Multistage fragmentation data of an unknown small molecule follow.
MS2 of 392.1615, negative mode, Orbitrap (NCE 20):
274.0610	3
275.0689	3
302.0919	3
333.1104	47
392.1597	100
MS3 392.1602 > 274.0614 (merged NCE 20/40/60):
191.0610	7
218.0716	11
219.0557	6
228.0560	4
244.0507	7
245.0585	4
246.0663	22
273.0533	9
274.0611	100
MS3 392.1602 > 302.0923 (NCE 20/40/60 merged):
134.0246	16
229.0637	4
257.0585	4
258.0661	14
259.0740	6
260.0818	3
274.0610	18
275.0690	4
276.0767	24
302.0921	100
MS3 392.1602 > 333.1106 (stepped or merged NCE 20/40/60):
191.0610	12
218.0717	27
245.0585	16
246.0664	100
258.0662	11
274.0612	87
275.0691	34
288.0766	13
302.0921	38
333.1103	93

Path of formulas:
C22H22N3O4- -(C6H14O2)-> C16H8N3O2-
C22H22N3O4- -(C4H10O2)-> C18H12N3O2-
Give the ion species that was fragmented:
[M-H]-
Which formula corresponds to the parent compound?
C22H23N3O4
Proposed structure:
C#Cc1cccc(Nc2ncnc3cc(OCCOC)c(OCCOC)cc23)c1
Molecule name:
Erlotinib
